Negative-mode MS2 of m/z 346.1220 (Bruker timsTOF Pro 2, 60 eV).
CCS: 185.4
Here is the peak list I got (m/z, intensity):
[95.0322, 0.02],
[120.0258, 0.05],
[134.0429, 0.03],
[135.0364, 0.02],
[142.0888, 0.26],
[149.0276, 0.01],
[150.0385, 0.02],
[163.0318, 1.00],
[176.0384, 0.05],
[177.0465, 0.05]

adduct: [M-H]-
formula: C17H18FN3O4
rdbe: 10
groups: carboxylic acid; amide; benzene ring; pyrimidine; aryl fluoride
smiles: O=C(Cn1cnc2ccc(F)cc2c1=O)NC1(C(=O)O)CCCCC1
